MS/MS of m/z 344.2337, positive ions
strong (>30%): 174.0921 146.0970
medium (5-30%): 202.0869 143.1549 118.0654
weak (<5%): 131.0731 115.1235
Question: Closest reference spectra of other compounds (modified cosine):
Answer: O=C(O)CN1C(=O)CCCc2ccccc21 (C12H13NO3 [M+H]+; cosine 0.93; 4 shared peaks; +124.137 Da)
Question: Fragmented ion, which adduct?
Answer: [M+H]+
Question: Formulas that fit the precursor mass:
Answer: C11H31FN7O2P (+1.0 ppm), C20H29N3O2 (+1.3 ppm), C15H32F3N3S (-1.4 ppm); 21 CHNOPSFCl formulas within 10 ppm
Question: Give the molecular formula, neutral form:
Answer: C20H29N3O2
Question: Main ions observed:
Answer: 202.0869 C12H12NO2+; 174.0921 C11H12NO+; 146.0970 C10H12N+; 143.1549 C8H19N2+; 118.0654 C8H8N+
Question: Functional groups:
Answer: amide, lactam, tertiary amine, benzene ring, pyrrolidine
Question: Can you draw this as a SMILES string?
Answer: CCN(CC)C1CCN(C(=O)CN2C(=O)CCCc3ccccc32)C1
Question: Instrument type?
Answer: Bruker timsTOF Pro 2
Question: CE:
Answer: 40 eV
Question: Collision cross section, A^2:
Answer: 179.1
